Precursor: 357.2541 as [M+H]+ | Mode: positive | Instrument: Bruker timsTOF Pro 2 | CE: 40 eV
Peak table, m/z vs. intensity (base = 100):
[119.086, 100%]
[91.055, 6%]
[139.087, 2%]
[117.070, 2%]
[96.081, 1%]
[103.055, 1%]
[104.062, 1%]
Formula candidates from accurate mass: C14H34ClFN6O (+0.4 ppm), C22H32N2O2 (+1.2 ppm), C17H30F2N6 (-8.9 ppm); 22 CHNOPSFCl formulas within 10 ppm
Formula: C22H32N2O2
The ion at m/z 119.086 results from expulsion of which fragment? C13H22N2O2
Substructures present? amide; methoxy; tertiary amine; benzene ring; pyrrolidine
Structural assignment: COC1(CC(=O)N2CC3(CCN(Cc4cc(C)cc(C)c4)C3)C2)CCC1
